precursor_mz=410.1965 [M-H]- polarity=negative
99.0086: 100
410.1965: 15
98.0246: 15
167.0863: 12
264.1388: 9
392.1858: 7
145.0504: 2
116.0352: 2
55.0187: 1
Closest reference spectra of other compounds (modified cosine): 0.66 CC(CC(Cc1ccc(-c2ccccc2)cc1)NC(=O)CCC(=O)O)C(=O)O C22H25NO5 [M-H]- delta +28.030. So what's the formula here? C24H29NO5. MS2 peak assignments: 392.1858 C24H26NO4-, 264.1388 C18H18NO-, 167.0863 C13H11-, 99.0086 C4H3O3-, 98.0246 C4H4NO2-. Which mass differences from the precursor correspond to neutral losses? H2O (water) to 392.1858. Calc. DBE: 11. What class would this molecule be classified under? Biphenyls and derivatives. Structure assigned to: Sacubitril. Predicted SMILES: CCOC(=O)C(C)CC(Cc1ccc(-c2ccccc2)cc1)NC(=O)CCC(=O)O. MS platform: Orbitrap ID-X. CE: 20% (normalized).
